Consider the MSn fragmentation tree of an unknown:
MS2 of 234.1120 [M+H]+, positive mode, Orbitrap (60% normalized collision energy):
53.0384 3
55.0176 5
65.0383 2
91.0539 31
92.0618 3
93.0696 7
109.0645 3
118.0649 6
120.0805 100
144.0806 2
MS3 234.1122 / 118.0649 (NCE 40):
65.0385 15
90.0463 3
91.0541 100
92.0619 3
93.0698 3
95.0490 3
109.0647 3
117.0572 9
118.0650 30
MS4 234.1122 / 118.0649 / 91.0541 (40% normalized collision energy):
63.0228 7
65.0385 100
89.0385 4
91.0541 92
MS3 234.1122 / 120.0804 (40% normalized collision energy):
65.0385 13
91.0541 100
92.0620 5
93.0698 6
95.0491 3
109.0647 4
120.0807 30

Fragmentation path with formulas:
C13H16NO3+, minus C5H8O3 gives C8H8N+, minus CHN gives C7H7+
C13H16NO3+, minus C5H6O3 gives C8H10N+
Formula	C13H15NO3
Name	1-(2-methylphenyl)-6-oxopiperidine-3-carboxylic acid
Smiles	Cc1ccccc1N1CC(C(=O)O)CCC1=O
